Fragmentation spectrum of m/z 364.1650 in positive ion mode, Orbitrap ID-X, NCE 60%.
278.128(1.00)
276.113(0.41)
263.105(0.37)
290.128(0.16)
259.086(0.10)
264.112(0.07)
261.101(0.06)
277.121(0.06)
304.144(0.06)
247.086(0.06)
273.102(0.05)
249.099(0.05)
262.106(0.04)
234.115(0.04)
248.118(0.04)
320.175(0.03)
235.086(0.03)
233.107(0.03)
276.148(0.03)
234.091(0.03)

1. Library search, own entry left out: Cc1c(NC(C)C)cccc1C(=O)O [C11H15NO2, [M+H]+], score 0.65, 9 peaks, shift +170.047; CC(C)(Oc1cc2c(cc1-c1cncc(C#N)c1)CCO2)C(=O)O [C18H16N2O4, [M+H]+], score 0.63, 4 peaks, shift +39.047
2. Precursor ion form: [M+H]+
3. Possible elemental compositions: C13H22F5N3O3 (-1.1 ppm), C21H21N3O3 (-1.6 ppm), C10H26FN5O6S (-2.9 ppm), C14H26FN5OS2 (+4.0 ppm), C11H22ClF4N7 (+4.4 ppm); 32 CHNOPSFCl formulas within 5 ppm
4. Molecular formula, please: C21H21N3O3
5. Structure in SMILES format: c1(-c2ccc3c(=O)c(C(=O)O)cn(C4CC4)c3c2C)cnc(NC)c(C)c1
6. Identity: Ozenoxacin
